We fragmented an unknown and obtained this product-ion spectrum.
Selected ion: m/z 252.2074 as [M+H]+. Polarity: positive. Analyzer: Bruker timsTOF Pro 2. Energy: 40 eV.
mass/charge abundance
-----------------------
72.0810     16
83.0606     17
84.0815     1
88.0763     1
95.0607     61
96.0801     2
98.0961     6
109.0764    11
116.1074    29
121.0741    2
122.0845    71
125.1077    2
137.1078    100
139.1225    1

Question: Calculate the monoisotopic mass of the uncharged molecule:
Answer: 251.1998
Question: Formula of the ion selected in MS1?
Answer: C14H26N3O+
Question: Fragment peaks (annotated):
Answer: 137.1078 C8H13N2+; 122.0845 C7H10N2+; 116.1074 C6H14NO+; 109.0764 C6H9N2+; 98.0961 C6H12N+; 83.0606 C4H7N2+; 72.0810 C4H10N+
Question: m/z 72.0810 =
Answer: C4H10N+
Question: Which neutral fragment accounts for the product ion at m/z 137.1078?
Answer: C6H13NO
Question: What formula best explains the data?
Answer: C14H25N3O
Question: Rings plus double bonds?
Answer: 4
Question: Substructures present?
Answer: tertiary amine; pyrazole
Question: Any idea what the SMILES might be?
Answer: CC1CN(Cc2c[nH]nc2C(C)(C)C)CCCO1
